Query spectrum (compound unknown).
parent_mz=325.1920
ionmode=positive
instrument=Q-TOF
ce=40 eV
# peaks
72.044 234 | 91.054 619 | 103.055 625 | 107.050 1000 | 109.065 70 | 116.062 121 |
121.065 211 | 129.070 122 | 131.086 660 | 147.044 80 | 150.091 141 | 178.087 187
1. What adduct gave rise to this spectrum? [M+H]+
2. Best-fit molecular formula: C20H24N2O2
3. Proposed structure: CNC(=O)COc1ccccc1CNCC1(c2ccccc2)CC1
4. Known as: N-methyl-2-[2-({[(1-phenylcyclopropyl)methyl]amino}methyl)phenoxy]acetamide
